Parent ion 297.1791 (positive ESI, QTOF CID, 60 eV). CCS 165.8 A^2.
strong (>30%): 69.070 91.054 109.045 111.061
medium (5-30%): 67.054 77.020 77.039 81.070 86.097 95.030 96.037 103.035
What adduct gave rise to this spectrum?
[M+H]+
Exact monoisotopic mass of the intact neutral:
296.1712
What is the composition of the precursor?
C13H24F3N2O2+
Annotated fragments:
111.061 C7H8F+, 109.045 C7H6F+, 86.097 C5H12N+, 81.070 C6H9+, 77.039 C6H5+, 77.020 C3H3F2+, 69.070 C5H9+, 67.054 C5H7+
What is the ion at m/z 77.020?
C3H3F2+
For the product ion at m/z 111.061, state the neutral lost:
C6H16F2N2O2
Formula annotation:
C13H23F3N2O2
Total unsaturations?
2
Substructures:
alcohol, urea, trifluoromethyl
Structural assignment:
CC(C)C(CO)NC(=O)NC(C1CCCC1)C(F)(F)F
Identified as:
1-(1-cyclopentyl-2,2,2-trifluoroethyl)-3-[(2S)-1-hydroxy-3-methylbutan-2-yl]urea
